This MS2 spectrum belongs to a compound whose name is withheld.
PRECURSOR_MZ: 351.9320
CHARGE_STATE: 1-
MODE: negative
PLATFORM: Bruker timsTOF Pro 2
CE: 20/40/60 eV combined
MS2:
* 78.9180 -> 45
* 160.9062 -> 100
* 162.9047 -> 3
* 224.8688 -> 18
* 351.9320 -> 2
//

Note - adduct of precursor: [M-H]-
What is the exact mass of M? 352.9391
Formula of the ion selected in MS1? C10H11BrNO4S2-
Q: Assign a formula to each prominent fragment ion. 224.8688 C4H2BrO2S2-; 160.9062 C4H2BrS-; 78.9180 Br-
Which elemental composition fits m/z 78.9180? Br-
m/z 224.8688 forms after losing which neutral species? C6H9NO2
Marker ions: 78.9180 = bromide
Formula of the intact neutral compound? C10H12BrNO4S2
double_bond_equivalents: 5
Notes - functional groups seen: carboxylic acid; sulfonamide; pyrrolidine; thiophene; aryl bromide
Title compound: 1-[(3-bromothiophen-2-yl)sulfonyl]-3-methylpyrrolidine-2-carboxylic acid
SMILES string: CC1CCN(S(=O)(=O)c2sccc2Br)C1C(=O)O
